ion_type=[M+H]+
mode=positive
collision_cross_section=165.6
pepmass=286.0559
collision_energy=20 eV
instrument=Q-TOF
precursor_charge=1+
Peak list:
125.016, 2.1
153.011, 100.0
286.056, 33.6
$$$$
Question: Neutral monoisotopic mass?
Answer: 285.0480
Question: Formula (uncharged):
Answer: C12H10ClF2N3O
Question: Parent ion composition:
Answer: C12H11ClF2N3O+
Question: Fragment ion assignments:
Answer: 153.011 C8H6ClO+
Question: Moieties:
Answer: amide, benzene ring, pyrazole, aryl chloride
Question: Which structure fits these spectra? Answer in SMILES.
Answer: Cc1ccc(C(=O)Nc2cnn(C(F)F)c2)cc1Cl
Question: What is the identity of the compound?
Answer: 3-chloro-N-[1-(difluoromethyl)-1H-pyrazol-4-yl]-4-methylbenzamide
